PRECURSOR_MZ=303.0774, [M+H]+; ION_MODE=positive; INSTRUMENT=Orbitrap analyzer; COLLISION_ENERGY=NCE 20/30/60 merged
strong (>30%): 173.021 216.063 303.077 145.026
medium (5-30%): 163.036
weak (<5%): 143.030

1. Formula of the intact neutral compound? C13H13F3N2OS
2. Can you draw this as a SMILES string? CCSC1=NCCN1C(=O)c1ccc(C(F)(F)F)cc1
